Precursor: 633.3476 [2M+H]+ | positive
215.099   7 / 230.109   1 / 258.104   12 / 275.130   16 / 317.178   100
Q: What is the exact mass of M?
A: 316.1699
Q: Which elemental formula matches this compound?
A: C17H21FN4O
Q: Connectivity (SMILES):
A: c1c(F)ccc(C#N)c1CN1CCC2C(C1)NC(=O)N2C(C)C
Q: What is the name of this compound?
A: 2-{[(3aR,7aS)-2-oxo-1-(propan-2-yl)-octahydro-1H-imidazo[4,5-c]pyridin-5-yl]methyl}-4-fluorobenzonitrile
Q: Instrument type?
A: Bruker timsTOF Pro 2
Q: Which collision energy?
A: stepped 20/40/60 eV
Q: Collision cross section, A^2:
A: 243.0
